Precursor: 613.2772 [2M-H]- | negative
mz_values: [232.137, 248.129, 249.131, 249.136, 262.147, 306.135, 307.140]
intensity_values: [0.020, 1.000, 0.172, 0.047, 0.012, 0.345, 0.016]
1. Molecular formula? C16H21NO5
2. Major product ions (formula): 306.135 C16H20NO5-; 248.129 C14H18NO3-
3. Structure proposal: CC1OCCCC1C(=O)N(C)c1ccc(OCC(=O)O)cc1
4. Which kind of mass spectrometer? Bruker timsTOF Pro 2
5. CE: 40 eV
6. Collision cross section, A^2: 246.7
